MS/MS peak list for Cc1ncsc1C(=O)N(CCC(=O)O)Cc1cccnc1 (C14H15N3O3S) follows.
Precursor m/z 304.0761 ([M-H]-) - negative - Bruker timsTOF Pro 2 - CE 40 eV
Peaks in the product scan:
98.0062 100 C4H4NS-
70.9950 53
161.0818 14
232.0529 12
Ion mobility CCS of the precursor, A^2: 180.1
